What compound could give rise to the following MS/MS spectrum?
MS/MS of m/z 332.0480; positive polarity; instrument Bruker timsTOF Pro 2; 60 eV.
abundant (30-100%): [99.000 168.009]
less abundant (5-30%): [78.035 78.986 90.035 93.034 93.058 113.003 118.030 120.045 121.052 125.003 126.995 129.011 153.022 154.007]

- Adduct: [M+H]+
- Exact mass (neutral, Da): 331.0394
- Top-ranked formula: C12H14ClN3O4S
- How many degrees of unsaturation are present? 7
- Groups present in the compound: methoxy, sulfonamide, benzene ring, aryl chloride
- Structure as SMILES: COc1c(Cl)cccc1-c1noc(C(C)NS(C)(=O)=O)n1
